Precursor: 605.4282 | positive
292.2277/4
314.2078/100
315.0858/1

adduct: [2M+Na]+
formula: C18H29NO2
instrument: Bruker timsTOF Pro 2
collision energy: 40 eV
ccs: 246.3
